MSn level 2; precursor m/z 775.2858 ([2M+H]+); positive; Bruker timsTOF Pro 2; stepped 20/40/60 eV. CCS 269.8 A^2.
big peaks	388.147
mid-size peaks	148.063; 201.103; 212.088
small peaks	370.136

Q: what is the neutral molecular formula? C20H19F2N3O3. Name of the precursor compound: 5-({1-[4-(difluoromethoxy)phenyl]-2-oxopiperidin-3-yl}amino)-2,3-dihydro-1H-indol-2-one. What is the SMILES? O=C1Cc2cc(NC3CCCN(c4ccc(OC(F)F)cc4)C3=O)ccc2N1.
